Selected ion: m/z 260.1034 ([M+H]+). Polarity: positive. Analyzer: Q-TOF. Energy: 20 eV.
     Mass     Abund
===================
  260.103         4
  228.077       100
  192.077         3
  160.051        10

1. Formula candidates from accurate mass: C13H13N3O3 (+1.7 ppm), C7H19Cl2N5O (-2.1 ppm), C10H14FN3O4 (-2.7 ppm), C8H13F4N3O2 (+6.7 ppm), C9H19ClFNO4 (-9.8 ppm); 21 CHNOPSFCl formulas within 10 ppm
2. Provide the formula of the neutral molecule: C13H13N3O3
3. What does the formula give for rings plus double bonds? 9
4. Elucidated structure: COC(=O)c1cccc2[nH]c(NC(=O)C3CC3)nc12
